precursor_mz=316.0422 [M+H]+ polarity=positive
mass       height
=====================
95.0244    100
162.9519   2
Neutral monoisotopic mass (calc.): 315.0341. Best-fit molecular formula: C13H12Cl2FN3O. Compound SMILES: CC(C)n1nccc1C(=O)Nc1cc(Cl)c(F)c(Cl)c1. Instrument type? Bruker timsTOF Pro 2. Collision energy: 60 eV. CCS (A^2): 175.3.
